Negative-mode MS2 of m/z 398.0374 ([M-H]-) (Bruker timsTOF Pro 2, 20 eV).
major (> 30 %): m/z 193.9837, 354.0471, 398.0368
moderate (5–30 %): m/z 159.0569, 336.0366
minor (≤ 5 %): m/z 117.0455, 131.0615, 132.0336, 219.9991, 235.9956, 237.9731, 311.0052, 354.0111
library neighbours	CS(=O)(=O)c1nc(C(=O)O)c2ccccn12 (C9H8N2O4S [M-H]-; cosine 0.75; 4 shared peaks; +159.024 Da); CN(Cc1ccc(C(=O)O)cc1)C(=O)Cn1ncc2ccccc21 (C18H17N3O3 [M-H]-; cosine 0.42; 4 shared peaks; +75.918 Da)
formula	C19H14ClN3O3S
fragments	354.0471 C18H13ClN3OS-, 193.9837 C9H5ClNS-, 159.0569 C9H7N2O-
smiles	O=C(Nc1ccccc1N1CCOC1=O)c1csc(-c2cccc(Cl)c2)n1
